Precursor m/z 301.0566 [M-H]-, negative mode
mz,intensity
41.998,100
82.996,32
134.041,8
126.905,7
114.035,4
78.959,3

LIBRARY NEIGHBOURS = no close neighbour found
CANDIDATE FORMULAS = C14H11FN4OS (+0.4 ppm), C8H14Cl2F2N6 (+4.5 ppm), C9H11F5N4S (+4.7 ppm); 28 CHNOPSFCl formulas within 5 ppm
FORMULA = C14H11FN4OS
DIAGNOSTIC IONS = 41.998 = cyanate
GROUPS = amide; benzene ring; thiophene; aryl fluoride
SMILES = O=C(NCc1cn(-c2ccc(F)cc2)nn1)c1cccs1
INSTRUMENT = Orbitrap ID-X
COLLISION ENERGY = NCE 60
